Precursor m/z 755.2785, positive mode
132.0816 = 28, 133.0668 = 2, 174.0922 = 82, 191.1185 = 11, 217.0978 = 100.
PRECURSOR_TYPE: [2M+H]+
Neutral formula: C19H18F3N3O2
Annotated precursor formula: C38H37F6N6O4+
Structure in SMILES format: CC(=O)Nc1cccc2c1CCN(C(=O)Nc1ccc(C(F)(F)F)cc1)C2
Which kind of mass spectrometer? Bruker timsTOF Pro 2
Which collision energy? 60 eV
Collision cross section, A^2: 257.1
